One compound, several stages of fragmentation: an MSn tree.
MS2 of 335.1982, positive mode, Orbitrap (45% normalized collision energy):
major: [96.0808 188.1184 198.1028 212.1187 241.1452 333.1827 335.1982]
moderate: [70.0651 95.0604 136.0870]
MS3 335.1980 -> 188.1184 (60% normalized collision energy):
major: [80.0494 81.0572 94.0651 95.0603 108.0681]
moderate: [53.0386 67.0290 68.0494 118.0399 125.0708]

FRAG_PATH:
C19H23N6+ -(C8H9N3)-> C11H14N3+
adduct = [M+H]+
formula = C19H22N6
smiles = Cc1ccnc(CN2CCC(c3nc(-c4ccccc4)n[nH]3)CC2)n1
